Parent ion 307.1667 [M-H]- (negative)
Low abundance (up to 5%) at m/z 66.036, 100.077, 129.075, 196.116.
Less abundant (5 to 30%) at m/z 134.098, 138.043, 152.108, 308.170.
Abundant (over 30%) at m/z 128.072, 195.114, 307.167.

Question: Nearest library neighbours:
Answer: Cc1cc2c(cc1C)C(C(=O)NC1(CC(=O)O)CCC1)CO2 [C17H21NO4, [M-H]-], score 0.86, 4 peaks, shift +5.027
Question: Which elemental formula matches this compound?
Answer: C16H24N2O4
Question: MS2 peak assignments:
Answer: 195.114 C10H15N2O2-; 152.108 C9H14NO-; 138.043 C6H6N2O2-; 134.098 C9H12N-; 128.072 C6H10NO2-
Question: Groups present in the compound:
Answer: carboxylic acid, amide
Question: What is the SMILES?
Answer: C1(NC(=O)CCc2ncc(C(C)(C)C)o2)CCCC1C(=O)O
Question: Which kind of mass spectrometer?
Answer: Bruker timsTOF Pro 2
Question: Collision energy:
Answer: stepped 20/40/60 eV
Question: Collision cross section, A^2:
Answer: 178.0
